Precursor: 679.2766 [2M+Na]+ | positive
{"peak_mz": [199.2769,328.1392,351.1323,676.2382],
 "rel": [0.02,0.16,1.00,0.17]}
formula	C18H20N2O4
precursor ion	C36H40N4NaO8+
fragments	351.1323 C18H20N2NaO4+
instrument	Bruker timsTOF Pro 2
collision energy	20 eV
ccs	239.8
